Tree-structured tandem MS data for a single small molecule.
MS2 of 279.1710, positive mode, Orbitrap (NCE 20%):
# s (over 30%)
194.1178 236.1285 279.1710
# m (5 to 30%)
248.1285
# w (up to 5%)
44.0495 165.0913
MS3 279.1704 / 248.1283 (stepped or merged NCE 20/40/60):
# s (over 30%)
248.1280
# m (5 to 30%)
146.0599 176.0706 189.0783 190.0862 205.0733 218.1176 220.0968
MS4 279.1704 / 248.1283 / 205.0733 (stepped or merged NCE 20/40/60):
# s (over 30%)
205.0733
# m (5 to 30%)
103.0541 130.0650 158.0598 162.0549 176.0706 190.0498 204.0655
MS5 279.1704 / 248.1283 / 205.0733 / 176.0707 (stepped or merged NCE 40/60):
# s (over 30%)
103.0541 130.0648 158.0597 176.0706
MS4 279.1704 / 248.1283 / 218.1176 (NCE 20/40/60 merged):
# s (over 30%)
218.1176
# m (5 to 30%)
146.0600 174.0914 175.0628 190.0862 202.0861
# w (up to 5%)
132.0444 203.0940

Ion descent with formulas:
C15H23N2O3+, minus CH5N gives C14H18NO3+, minus C3H7 gives C11H11NO3+, minus CHO gives C10H10NO2+
C15H23N2O3+, minus CH5N gives C14H18NO3+, minus CH2O gives C13H16NO2+
ADDUCT: [M+H]+
FORMULA: C15H22N2O3
SMILES: CNCCC(=O)N1CCc2cc(OC)c(OC)cc2C1
